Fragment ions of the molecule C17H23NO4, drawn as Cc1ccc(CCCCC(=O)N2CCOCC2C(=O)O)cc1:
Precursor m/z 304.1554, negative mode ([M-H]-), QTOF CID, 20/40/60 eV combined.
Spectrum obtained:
130.051 12
173.097 6
191.108 100
304.155 9
Collision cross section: 178.6
